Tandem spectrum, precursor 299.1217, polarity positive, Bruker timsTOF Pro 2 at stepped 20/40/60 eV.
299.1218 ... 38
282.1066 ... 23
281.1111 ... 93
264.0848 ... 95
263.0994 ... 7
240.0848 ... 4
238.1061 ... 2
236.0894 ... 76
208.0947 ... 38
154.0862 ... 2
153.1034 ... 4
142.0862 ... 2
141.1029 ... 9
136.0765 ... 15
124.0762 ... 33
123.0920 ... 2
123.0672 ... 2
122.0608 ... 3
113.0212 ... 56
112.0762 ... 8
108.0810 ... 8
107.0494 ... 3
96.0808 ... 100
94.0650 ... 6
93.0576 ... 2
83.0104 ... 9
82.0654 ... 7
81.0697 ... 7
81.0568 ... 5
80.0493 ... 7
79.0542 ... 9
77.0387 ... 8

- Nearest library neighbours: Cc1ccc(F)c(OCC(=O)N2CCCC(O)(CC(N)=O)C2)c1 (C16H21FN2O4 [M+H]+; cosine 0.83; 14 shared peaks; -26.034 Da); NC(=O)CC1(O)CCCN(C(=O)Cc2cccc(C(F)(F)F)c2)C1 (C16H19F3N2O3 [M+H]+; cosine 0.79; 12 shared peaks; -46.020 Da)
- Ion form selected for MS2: [M+H]+
- Which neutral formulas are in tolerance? C11H17F3N2O4 (+1.3 ppm), C9H22N4O3S2 (+3.7 ppm), C10H23N2O4PS (+9.4 ppm); 39 CHNOPSFCl formulas within 10 ppm
- Predicted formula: C11H17F3N2O4
- Assign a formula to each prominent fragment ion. 281.1111 C11H16F3N2O3+; 264.0848 C11H13F3NO3+; 96.0808 C6H10N+
- Connectivity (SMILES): NC(=O)CC1(O)CCCN(C(=O)COCC(F)(F)F)C1
